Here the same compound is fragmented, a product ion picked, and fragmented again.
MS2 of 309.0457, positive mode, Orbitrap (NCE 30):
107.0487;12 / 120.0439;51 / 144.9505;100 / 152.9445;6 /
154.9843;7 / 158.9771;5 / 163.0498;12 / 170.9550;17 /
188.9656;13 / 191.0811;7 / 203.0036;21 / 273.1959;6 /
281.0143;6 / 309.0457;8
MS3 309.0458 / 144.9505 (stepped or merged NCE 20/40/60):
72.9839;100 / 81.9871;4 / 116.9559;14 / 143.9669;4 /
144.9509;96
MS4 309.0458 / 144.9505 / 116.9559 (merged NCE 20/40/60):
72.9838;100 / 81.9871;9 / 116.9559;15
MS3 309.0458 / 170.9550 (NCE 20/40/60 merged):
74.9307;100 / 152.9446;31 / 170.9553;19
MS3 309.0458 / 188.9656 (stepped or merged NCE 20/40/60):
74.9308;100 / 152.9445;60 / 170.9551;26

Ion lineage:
C14H14ClN2O2S+, minus C9H12N2O gives C5H2ClOS+, minus CO gives C4H2ClS+
C14H14ClN2O2S+, minus C8H12NO gives C6H2ClNOS+
{"adduct": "[M+H]+", "formula": "C14H13ClN2O2S", "smiles": "CCOc1ccccc1C=NNC(=O)c1ccc(Cl)s1"}
